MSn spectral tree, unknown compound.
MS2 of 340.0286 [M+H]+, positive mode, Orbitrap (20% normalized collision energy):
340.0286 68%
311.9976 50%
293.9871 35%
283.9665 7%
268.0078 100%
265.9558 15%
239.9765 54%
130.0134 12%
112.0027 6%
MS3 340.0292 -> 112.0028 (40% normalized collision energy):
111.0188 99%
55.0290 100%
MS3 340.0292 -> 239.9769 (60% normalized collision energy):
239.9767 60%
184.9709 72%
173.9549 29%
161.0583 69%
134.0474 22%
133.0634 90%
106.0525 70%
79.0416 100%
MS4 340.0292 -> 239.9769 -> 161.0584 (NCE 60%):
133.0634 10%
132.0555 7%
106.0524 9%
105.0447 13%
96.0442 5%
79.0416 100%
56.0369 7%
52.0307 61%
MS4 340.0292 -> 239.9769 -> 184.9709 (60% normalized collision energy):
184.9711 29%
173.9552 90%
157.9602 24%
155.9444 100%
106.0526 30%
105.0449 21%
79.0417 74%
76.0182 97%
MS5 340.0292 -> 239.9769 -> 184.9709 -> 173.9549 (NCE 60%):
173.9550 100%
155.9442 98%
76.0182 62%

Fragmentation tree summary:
C13H15BrN3O3+ -(C9H13BrN2)-> C4H2NO3+
C13H15BrN3O3+ -(C5H8O2)-> C8H7BrN3O+ -(C2HNO)-> C6H6BrN2+
1. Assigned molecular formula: C13H14BrN3O3
2. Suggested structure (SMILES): Brc1ccc(N(CC)C(=O)c2coc(OCC)n2)nc1
